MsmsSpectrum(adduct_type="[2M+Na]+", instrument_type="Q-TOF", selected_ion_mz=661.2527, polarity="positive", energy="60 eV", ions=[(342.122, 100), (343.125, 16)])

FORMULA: C19H17N3O2
